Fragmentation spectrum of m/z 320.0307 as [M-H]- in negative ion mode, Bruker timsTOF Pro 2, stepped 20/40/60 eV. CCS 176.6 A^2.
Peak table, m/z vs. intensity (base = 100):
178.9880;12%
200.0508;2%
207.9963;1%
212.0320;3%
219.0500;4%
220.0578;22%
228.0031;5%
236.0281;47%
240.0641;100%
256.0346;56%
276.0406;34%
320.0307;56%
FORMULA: C13H11ClF3NO3
SMILES: O=C(O)C1CCCN1C(=O)c1cc(Cl)cc(C(F)(F)F)c1
